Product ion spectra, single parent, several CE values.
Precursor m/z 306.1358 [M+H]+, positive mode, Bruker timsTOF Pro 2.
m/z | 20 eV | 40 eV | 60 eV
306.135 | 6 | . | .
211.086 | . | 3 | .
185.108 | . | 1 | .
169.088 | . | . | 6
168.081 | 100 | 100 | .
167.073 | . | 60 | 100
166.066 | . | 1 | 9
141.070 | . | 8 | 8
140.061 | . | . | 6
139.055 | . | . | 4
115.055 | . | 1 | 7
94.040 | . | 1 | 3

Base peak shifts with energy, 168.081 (C12H10N+) first, then 167.073 (C12H9N+) at the top of the ramp.
Empirical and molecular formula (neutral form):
C17H15N5O
Which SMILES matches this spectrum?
Nc1nccnc1C(=O)NC(c1ccccc1)c1cccnc1
